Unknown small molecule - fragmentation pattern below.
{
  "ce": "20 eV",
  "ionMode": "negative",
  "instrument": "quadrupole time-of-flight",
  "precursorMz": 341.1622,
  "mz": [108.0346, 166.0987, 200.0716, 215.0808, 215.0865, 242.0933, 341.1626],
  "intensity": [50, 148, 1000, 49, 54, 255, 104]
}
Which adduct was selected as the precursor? [M-H]-. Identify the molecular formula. C18H22N4O3. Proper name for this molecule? N-(2-{5-[1-(4-methylphenyl)-5-oxopyrrolidin-3-yl]-1,2,4-oxadiazol-3-yl}propan-2-yl)acetamide. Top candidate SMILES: CC(=O)NC(C)(C)c1noc(C2CC(=O)N(c3ccc(C)cc3)C2)n1.
